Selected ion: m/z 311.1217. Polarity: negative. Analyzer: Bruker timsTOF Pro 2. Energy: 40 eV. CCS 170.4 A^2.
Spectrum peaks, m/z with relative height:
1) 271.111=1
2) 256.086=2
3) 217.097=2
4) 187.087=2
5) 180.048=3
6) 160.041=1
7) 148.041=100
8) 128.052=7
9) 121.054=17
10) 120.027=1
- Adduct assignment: [M-H]-
- Neutral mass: 312.1285
- Report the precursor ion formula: C15H17F2N2O3-
- Which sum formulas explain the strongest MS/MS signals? 148.041 C8H6NO2-, 128.052 C6H7FNO-, 121.054 C7H7NO-
- Write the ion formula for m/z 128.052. C6H7FNO-
- What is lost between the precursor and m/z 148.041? C7H11F2NO
- Provide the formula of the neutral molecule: C15H18F2N2O3
- Index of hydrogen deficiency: 7
- Groups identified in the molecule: amide, methoxy, benzene ring, pyrrolidine
- Give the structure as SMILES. COc1ccc(C)cc1NC(=O)C1CCCN1C(=O)C(F)F
- Identified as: 1-(2,2-difluoroacetyl)-N-(2-methoxy-5-methylphenyl)pyrrolidine-2-carboxamide
